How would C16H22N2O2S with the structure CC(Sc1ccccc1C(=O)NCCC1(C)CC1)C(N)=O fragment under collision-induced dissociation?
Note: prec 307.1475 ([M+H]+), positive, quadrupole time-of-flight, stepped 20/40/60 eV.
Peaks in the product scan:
m/z 91.0547 ... 41, 109.0109 ... 20, 126.1281 ... 14, 134.0129 ... 6, 135.0267 ... 47, 135.9980 ... 12, 152.0169 ... 46, 163.0215 ... 89, 164.0187 ... 29, 180.0481 ... 100, 192.0481 ... 35, 208.0431 ... 39, 234.0951 ... 30, 262.1265 ... 47, 290.1218 ... 7, 307.1478 ... 6.
Collision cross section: 173.8
